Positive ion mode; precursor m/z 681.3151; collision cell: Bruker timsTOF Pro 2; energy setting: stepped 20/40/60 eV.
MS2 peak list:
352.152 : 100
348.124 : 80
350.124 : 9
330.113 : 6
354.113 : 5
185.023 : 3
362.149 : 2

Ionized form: [2M+Na]+
Based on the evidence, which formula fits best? C19H23NO4
Can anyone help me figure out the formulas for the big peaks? 352.152 C19H23NNaO4+
Propose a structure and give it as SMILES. CCC(Oc1ccccc1)C(=O)NCc1ccc(OC)c(OC)c1
